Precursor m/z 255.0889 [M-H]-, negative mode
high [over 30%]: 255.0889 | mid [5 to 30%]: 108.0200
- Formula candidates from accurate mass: C13H12N4O2 (+0.6 ppm), C10H21FO2S2 (-2.0 ppm), C13H20OS2 (+2.4 ppm), C10H16ClF3N2 (+3.0 ppm), C7H18Cl2N6 (-3.2 ppm); 9 CHNOPSFCl formulas within 5 ppm
- What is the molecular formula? C13H12N4O2
- Translate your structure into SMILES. O=C1CCc2cc(C(=O)Nc3ccn[nH]3)ccc2N1
- Which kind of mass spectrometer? Orbitrap ID-X
- Energy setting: 20% (normalized)
